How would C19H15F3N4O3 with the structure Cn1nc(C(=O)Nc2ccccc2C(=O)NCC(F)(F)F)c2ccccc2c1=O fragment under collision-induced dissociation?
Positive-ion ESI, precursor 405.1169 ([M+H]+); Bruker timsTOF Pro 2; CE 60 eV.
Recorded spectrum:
tall (over 30%): 90.0341 [C6H4N+] / 130.0290 [C8H4NO+] / 131.0601 [C8H7N2+] / 146.0240 [C8H4NO2+] / 159.0557 [C9H7N2O+]. medium (5 to 30%): 102.0330 [C7H4N+] / 102.0354 / 187.0522 / 190.0677 / 207.0676 / 235.0618 / 235.0669 / 262.0499 / 263.0592.
CCS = 191.8
